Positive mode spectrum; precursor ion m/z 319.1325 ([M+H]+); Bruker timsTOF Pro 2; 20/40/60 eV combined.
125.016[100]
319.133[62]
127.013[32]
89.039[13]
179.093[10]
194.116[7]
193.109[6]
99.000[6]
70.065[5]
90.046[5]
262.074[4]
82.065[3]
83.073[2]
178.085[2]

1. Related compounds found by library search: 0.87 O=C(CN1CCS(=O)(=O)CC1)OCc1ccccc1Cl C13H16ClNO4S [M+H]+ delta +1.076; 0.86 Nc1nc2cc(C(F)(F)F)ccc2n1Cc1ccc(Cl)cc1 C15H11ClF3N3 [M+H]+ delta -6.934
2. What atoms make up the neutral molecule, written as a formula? C16H19ClN4O
3. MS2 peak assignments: 262.074 C13H13ClN3O+, 194.116 C9H14N4O+, 193.109 C9H13N4O+, 179.093 C8H11N4O+, 125.016 C7H6Cl+, 90.046 C7H6+, 89.039 C7H5+, 70.065 C4H8N+
4. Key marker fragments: 125.016 = chlorobenzyl
5. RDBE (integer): 9
6. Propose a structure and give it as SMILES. CN1CCN(c2cncc(OCc3cccc(Cl)c3)n2)CC1
